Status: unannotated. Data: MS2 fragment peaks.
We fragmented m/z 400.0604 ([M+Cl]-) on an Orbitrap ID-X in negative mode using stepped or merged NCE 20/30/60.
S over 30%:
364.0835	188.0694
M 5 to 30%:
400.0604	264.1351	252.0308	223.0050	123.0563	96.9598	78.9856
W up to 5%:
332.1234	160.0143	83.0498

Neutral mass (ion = [M+Cl]-): 400.0604 - 34.9694 = 365.0910 Da.
Taking C15H18F3NO4S from the 58 candidates at 5 ppm (+0.4 ppm error, RDBE 6).
Interpreting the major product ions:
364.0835 C15H17F3NO4S-, loss of hydrogen chloride (ClH)
252.0308 C9H9F3NO2S-, loss of C6H9ClO2
223.0050 C8H6F3O2S-, loss of C7H12ClNO2
188.0694 C9H9F3N-, loss of C6H9ClO4S
96.9598 HO4S-, loss of C15H17ClF3N
Candidate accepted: CS(=O)(=O)c1cc(CNC(=O)C2(O)CCCC2)cc(C(F)(F)F)c1, C15H18F3NO4S.
